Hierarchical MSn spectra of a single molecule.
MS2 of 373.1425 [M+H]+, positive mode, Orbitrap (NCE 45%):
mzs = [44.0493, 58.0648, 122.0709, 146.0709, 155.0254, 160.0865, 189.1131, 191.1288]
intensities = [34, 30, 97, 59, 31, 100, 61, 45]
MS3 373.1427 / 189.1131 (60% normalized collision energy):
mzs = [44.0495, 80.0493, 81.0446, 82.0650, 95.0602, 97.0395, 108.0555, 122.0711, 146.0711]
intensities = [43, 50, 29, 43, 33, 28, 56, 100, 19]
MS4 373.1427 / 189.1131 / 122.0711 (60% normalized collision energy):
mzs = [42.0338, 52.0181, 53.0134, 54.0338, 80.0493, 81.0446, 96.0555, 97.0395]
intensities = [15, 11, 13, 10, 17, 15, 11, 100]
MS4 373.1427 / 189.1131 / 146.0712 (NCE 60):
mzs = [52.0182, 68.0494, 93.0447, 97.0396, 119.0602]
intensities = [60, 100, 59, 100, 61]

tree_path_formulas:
C19H22ClN4O2+, minus C9H9ClO2 gives C10H13N4+, minus C4H5N gives C6H8N3+
C19H22ClN4O2+, minus C9H9ClO2 gives C10H13N4+, minus C2H5N gives C8H8N3+
1. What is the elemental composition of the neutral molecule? C19H21ClN4O2
2. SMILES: Cc1cc(OCC(=O)N2CC3CN(c4ncccn4)CC3C2)ccc1Cl
